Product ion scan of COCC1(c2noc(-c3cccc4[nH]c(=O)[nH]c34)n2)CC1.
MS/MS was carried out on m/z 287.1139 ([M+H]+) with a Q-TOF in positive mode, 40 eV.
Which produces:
abundant: [105.0450, 133.0399, 161.0349]
less abundant: [160.0508, 185.0660, 197.0588, 198.0657, 200.0829, 212.0783, 213.0872, 240.0638]
low abundance: [78.0334, 157.0767, 184.0883, 210.0667, 211.0621]
Collision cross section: 160.4
